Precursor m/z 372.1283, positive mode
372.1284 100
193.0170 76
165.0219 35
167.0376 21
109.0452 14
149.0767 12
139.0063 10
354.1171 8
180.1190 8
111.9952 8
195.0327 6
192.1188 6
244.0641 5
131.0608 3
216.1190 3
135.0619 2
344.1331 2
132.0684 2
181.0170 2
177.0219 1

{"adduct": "[M+H]+", "formula": "C20H19ClFN3O", "precursor_ion": "C20H20ClFN3O+", "fragments": "193.0170 C9H6ClN2O+; 167.0376 C8H8ClN2+; 165.0219 C8H6ClN2+; 149.0767 C10H10F+; 109.0452 C7H6F+", "diagnostic_ions": "109.0452 = fluorobenzyl", "name": "7-chloro-2-({3-[(4-fluorophenyl)methyl]pyrrolidin-1-yl}methyl)-4H-pyrido[1,2-a]pyrimidin-4-one", "smiles": "O=c1cc(CN2CCC(Cc3ccc(F)cc3)C2)nc2ccc(Cl)cn12", "instrument": "Bruker timsTOF Pro 2", "collision_energy": "20/40/60 eV combined", "ccs": "185.4"}
